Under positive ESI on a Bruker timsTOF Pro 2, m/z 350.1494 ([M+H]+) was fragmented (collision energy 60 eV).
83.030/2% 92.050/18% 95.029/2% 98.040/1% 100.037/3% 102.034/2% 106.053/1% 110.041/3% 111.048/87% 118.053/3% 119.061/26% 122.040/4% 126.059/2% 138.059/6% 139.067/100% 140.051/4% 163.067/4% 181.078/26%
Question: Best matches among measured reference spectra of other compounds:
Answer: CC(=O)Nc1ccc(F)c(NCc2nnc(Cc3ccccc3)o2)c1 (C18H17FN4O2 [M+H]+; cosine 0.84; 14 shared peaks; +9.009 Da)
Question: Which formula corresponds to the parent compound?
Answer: C15H19F4N3O2
Question: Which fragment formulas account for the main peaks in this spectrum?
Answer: 122.040 C7H5FN+, 111.048 C6H6FN+, 92.050 C6H6N+
Question: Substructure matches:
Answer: amide, aniline nitrogen, benzene ring, trifluoromethyl, aryl fluoride
Question: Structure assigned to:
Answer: 2-[(5-acetamido-2-fluorophenyl)amino]-N-(propan-2-yl)-N-(2,2,2-trifluoroethyl)acetamide
Question: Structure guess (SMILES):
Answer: O=C(C)Nc1ccc(F)c(NCC(=O)N(CC(F)(F)F)C(C)C)c1
